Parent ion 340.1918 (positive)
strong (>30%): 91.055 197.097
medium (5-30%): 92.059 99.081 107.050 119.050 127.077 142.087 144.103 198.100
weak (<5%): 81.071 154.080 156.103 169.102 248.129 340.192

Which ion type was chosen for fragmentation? [M+H]+
Candidate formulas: C12H27FN5O3P (+2.9 ppm), C21H25NO3 (+3.2 ppm), C15H26N5O2P (+6.2 ppm), C16H23F2N5O (-7.5 ppm), C18H27ClFN3 (-9.5 ppm); 30 CHNOPSFCl formulas within 10 ppm
What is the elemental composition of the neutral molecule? C21H25NO3
Which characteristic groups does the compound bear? amide, benzene ring
Best-matching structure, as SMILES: CC1(C(=O)NCc2ccccc2OCc2ccccc2)CCOCC1
Instrument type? Bruker timsTOF Pro 2
Which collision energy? stepped 20/40/60 eV
Collision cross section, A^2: 179.8
